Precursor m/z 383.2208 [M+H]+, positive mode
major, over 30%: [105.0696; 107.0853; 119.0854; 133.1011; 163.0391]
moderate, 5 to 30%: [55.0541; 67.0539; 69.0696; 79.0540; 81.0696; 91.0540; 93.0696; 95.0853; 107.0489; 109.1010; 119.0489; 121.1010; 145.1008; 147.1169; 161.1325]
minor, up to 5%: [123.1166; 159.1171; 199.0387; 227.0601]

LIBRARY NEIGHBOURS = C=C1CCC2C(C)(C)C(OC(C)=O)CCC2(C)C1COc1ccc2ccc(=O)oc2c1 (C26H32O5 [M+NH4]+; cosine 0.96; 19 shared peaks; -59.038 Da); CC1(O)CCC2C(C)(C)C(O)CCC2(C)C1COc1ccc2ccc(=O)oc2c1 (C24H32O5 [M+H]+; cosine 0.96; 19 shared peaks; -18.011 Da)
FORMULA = C24H30O4
NP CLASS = Shikimates and Phenylpropanoids; Coumarins; Simple coumarins
SMILES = CC1=CCC2C(C)(C)C(O)CCC2(C)C1COc1ccc2ccc(=O)oc2c1
NAME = (3'alpha,5'alpha,9'xi,10'beta)-O-(3-Hydroxy-7-drimen-11-yl)umbelliferone
REPORTED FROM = Ferula foetidissima, Ferula sumbul, Ferula sinaica, Ferula moschata and 16 more
INSTRUMENT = Orbitrap ID-X
COLLISION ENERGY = NCE 60%
